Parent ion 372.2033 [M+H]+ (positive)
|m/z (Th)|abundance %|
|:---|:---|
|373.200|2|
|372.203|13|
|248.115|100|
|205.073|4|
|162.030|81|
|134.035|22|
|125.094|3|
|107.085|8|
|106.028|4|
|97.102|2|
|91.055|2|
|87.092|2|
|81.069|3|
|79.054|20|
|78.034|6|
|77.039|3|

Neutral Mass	371.1957
Candidate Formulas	C19H25N5O3 (+0.8 ppm), C16H34FNO3S2 (-1.1 ppm), C16H26FN5O4 (-2.3 ppm), C16H35ClNO4P (-8.6 ppm); 49 CHNOPSFCl formulas within 10 ppm
Formula	C19H25N5O3
Fragments	248.115 C11H14N5O2+, 205.073 C9H9N4O2+, 162.030 C7H4N3O2+, 134.035 C6H4N3O+, 107.085 C8H11+, 106.028 C6H4NO+, 79.054 C6H7+, 78.034 C5H4N+
Smiles	O=C(CCC1CCCC1)N1CCN(C(=O)c2ccc3n[nH]c(=O)n3c2)CC1
Name	6-[4-(3-cyclopentylpropanoyl)piperazine-1-carbonyl]-2H,3H-[1,2,4]triazolo[4,3-a]pyridin-3-one
Instrument	Bruker timsTOF Pro 2
Collision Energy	stepped 20/40/60 eV
Ccs	189.6
